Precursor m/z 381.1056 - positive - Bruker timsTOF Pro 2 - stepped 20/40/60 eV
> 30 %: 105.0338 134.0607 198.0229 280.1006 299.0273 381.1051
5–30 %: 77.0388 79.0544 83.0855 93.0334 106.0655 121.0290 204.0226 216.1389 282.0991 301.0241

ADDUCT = [M+H]+
FORMULA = C16H20N4O3S2
SMILES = C1CCCCC1N(C)S(=O)(=O)c1ccc(C(=O)Nc2nncs2)cc1
